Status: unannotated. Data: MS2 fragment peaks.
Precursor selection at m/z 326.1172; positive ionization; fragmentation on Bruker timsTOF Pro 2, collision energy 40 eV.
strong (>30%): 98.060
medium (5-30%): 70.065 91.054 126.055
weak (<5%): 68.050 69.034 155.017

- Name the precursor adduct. [M+H]+
- What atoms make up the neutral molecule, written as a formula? C14H19N3O4S
- Compound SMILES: c1(CNC(=O)CN2CCCC2=O)cccc(S(=O)(=O)NC)c1
